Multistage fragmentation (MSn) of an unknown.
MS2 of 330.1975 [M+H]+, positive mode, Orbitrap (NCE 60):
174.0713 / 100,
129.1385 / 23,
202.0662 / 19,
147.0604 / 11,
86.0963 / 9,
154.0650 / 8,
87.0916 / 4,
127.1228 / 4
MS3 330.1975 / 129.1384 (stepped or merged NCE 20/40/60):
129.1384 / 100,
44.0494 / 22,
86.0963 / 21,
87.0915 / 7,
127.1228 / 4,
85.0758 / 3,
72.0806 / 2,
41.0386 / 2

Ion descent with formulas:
C19H25FN3O+, minus C12H8FNO gives C7H17N2+
formula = C19H24FN3O
smiles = CCCN1CCN(C(=O)Cc2cccn2-c2ccc(F)cc2)CC1
name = 2-[1-(4-FLUOROPHENYL)-1H-PYRROL-2-YL]-1-(4-PROPYLPIPERAZIN-1-YL)ETHAN-1-ONE
